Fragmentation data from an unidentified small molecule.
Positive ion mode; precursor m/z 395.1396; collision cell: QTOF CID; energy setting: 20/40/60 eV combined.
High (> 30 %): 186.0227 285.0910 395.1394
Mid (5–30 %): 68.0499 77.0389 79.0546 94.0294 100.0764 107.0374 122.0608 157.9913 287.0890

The [M+H]+ assignment implies a neutral mass of 395.1396 - 1.0073 = 394.1323 Da.
Formula: C17H22N4O5S, +3.1 ppm, RDBE 9 (one of 157 candidates at 10 ppm).
Peak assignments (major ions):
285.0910 C12H17N2O4S+, loss of C5H6N2O
186.0227 C7H8NO3S+, loss of C10H15N3O2
157.9913 C5H4NO3S+, loss of C12H19N3O2
122.0608 C7H8NO+, loss of C10H15N3O4S
100.0764 C5H10NO+, loss of C12H13N3O4S
94.0294 C5H4NO+, loss of C12H19N3O4S
68.0499 C4H6N+, loss of C13H17N3O5S
Each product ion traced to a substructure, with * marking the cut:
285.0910 *C1CC(OC)CN1S(=O)(=O)c1ccc(OCC)nc1
186.0227 *S(=O)(=O)c1ccc(OCC)nc1
157.9913 *Oc1ccc(S(*)(=O)=O)cn1
122.0608 *c1ccc(OCC)nc1
Top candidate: 5-{[(2R,4S)-2-(3-cyclopropyl-1,2,4-oxadiazol-5-yl)-4-methoxypyrrolidin-1-yl]sulfonyl}-2-ethoxypyridine, C17H22N4O5S, SMILES CCOc1ccc(S(=O)(=O)N2CC(OC)CC2c2nc(C3CC3)no2)cn1
Stereochemistry: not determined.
